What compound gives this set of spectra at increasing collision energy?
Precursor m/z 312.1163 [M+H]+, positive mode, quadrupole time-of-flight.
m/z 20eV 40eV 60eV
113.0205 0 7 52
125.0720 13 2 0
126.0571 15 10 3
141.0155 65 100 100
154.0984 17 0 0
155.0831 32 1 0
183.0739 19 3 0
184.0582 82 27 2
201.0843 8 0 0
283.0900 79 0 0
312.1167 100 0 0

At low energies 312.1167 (C14H16F2N3O3+) dominates the spectrum; 141.0155 (C7H3F2O+) does so at high energies.
Q: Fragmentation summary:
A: 283.0900 C13H13F2N2O3+; 184.0582 C9H8F2NO+; 183.0739 C9H9F2N2+; 141.0155 C7H3F2O+; 113.0205 C6H3F2+
Q: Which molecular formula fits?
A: C14H15F2N3O3
Q: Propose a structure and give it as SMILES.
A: O=C1CC(C(=O)NCCNC(=O)c2ccc(F)cc2F)CN1
